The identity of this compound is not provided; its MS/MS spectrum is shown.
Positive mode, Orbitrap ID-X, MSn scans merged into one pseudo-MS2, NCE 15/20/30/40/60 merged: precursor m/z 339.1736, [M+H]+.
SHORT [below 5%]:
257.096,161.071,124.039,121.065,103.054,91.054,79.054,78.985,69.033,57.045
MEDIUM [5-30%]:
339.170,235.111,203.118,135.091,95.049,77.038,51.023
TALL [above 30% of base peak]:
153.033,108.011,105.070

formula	C17H26N2O3S
smiles	CC(NC(=O)CN(C1CCCCC1)S(C)(=O)=O)c1ccccc1
